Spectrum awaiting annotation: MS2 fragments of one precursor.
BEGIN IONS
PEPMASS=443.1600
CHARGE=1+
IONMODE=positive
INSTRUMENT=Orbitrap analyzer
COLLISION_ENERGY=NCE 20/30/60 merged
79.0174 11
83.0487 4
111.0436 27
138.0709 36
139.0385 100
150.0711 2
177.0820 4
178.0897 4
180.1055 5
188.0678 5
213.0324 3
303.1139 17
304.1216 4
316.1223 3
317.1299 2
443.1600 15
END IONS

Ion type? [M+H]+
Mass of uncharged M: 442.1540
m/z 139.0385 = C7H7O3+
Anyone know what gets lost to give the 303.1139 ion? C7H8O3
Deduce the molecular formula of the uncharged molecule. C23H23FN2O6
Anyone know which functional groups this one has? ester, methoxy, tertiary amine, aniline nitrogen, benzene ring, piperazine, furan
Canonical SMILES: COC(=O)c1ccc(COc2coc(CN3CCN(c4ccccc4F)CC3)cc2=O)o1
